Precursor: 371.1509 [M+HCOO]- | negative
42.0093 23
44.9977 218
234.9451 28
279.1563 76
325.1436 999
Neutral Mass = 326.1525
Formula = C13H22N6O2S
Precursor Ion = C14H23N6O4S-
Fragments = 325.1436 C13H21N6O2S-; 279.1563 C12H19N6O2-
Neutral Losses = CH2O2 (formic acid from the adduct) to 325.1436
Groups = amide; urea; thioether
Smiles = [N-]=[N+]=NCCCNC(=O)CCCCC1SCC2NC(=O)NC21
Name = N-(3-Azidopropyl)biotinamide
Instrument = Orbitrap ID-X
Collision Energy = NCE 15%
